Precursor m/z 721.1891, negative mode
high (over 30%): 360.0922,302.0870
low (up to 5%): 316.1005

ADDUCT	[2M-H]-
FORMULA	C18H19NO5S
SMILES	CC1(CNC(=O)c2ccc(OCC(=O)O)cc2)OCCc2sccc21
INSTRUMENT	Bruker timsTOF Pro 2
COLLISION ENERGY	stepped 20/40/60 eV
CCS	255.8
